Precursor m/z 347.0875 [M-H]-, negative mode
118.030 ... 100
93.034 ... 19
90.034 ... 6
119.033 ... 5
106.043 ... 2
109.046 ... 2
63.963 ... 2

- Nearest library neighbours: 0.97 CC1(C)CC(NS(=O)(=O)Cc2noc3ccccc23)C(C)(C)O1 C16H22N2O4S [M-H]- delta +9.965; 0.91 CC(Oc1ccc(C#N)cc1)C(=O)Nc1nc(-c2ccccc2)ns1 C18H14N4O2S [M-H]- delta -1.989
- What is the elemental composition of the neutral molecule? C17H17FN2O3S
- Suggested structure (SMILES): n1oc2ccccc2c1CS(=O)(=O)NCCCc1cccc(F)c1
- Instrument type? Bruker timsTOF Pro 2
- Which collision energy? 60 eV
- CCS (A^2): 180.2
